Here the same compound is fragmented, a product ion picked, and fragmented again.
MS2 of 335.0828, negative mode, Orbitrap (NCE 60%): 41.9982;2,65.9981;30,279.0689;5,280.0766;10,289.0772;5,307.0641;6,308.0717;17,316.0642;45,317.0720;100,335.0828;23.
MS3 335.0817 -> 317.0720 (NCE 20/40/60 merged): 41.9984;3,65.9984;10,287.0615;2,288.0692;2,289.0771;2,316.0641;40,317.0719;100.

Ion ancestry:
C22H11N2O2- -(H2O)-> C22H9N2O-
Adduct	[M-H]-
Formula	C22H12N2O2
Smiles	c1cccc2c(-c3c(O)c(C#N)cc4ccccc34)c(O)c(C#N)cc12
